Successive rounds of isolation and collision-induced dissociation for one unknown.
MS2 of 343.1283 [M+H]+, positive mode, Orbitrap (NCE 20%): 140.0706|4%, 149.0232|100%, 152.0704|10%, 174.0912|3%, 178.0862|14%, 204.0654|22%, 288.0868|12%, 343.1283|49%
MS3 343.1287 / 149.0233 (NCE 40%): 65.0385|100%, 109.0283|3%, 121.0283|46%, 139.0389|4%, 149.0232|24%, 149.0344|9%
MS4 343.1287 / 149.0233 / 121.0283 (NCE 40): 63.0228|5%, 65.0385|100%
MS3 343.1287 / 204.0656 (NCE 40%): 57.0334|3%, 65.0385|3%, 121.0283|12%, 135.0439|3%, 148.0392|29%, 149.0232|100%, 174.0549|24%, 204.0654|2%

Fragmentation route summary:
C18H19N2O5+, minus C10H14N2O2 gives C8H5O3+, minus CO gives C7H5O2+
C18H19N2O5+, minus C7H9NO2 gives C11H10NO3+
Chemical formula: C18H18N2O5. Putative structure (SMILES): Cc1cc(OC2CN(C(=O)c3ccc4c(c3)OCO4)C2)cc(=O)n1C.
